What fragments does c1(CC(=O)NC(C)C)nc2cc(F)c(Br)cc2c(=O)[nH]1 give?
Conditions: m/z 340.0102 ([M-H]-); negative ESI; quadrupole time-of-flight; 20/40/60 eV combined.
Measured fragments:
strong (>30%): 254.958 | medium (5-30%): 78.920 175.031 340.011 | weak (<5%): 147.037
